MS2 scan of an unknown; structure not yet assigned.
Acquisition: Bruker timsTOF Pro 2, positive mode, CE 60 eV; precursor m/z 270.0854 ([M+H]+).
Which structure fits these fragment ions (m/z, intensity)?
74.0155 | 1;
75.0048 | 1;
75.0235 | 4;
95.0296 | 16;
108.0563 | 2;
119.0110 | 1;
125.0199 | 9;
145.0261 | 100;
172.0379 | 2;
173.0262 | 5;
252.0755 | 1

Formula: C12H10F3N3O
Rdbe: 8
Smiles: Cn1ccc(NC(=O)c2cccc(C(F)(F)F)c2)n1
